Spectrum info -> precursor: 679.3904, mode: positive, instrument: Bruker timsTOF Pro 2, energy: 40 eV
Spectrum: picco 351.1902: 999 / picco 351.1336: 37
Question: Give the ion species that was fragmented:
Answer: [2M+Na]+
Question: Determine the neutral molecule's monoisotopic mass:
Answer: 328.2012
Question: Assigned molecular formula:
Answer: C17H24N6O
Question: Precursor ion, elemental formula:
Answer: C34H48N12NaO2+
